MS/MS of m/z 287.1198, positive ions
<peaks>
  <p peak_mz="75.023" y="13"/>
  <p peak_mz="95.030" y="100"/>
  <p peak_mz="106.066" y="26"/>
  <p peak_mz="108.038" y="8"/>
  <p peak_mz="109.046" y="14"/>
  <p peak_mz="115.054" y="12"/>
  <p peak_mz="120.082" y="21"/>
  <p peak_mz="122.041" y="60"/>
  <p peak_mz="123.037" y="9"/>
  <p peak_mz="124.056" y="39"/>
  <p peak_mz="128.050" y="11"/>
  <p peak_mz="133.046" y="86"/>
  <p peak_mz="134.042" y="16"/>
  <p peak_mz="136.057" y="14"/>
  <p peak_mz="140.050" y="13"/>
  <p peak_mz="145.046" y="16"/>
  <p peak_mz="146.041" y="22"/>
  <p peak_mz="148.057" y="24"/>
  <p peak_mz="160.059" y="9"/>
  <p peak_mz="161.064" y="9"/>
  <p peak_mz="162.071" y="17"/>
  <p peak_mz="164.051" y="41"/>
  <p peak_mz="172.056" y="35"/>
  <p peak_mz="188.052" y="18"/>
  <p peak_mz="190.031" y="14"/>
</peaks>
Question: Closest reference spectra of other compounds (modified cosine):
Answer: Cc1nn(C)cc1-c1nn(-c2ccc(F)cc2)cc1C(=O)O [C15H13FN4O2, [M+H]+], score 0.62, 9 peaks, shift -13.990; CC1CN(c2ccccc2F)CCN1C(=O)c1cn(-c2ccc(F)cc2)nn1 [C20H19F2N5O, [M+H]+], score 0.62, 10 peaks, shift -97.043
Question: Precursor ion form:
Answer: [M+H]+
Question: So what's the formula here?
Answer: C16H15FN2O2
Question: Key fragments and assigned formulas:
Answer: 188.052 C11H7FNO+; 172.056 C11H7FN+; 95.030 C6H4F+
Question: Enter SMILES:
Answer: C1CCN(C(=O)c2ccc(=O)n(-c3ccc(F)cc3)c2)C1
Question: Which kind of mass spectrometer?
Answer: Bruker timsTOF Pro 2
Question: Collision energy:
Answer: 60 eV
Question: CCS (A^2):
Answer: 254.6
